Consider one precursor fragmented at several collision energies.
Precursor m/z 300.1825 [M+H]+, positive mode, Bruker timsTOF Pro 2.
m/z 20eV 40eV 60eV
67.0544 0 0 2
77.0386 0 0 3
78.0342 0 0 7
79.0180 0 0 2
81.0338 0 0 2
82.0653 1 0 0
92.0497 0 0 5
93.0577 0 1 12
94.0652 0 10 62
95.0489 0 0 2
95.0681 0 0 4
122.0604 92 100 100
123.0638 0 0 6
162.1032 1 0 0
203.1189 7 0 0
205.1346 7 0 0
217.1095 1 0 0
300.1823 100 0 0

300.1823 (C16H22N5O+) is most intense at low collision energy but is overtaken by 122.0604 (C7H8NO+) at high collision energy.
fragments: 122.0604 C7H8NO+; 94.0652 C6H8N+; 93.0577 C6H7N+
formula: C16H21N5O
smiles: c1(OC)ccc(CN2CCC(Nc3cccnn3)CC2)cn1
